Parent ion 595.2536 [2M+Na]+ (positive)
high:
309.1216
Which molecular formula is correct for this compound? C16H18N2O3
Any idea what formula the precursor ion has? C32H36N4NaO6+
Annotated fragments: 309.1216 C16H18N2NaO3+
RDBE: 9
Which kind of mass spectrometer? Bruker timsTOF Pro 2
CE: 20 eV
Collision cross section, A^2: 237.9
